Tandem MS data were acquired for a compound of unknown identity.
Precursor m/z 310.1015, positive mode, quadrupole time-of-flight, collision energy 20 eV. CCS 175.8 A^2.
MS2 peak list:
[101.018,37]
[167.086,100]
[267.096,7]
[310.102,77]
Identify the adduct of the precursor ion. [M+H]+. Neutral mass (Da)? 309.0936. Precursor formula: C17H16N3OS+. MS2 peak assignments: 167.086 C13H11+, 101.018 C3H5N2S+. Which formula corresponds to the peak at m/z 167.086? C13H11+. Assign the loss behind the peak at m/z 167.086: C4H5N3OS. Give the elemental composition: C17H15N3OS. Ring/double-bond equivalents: 12. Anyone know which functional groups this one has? amide, benzene ring. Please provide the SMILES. Cc1nnsc1C(=O)NC(c1ccccc1)c1ccccc1.
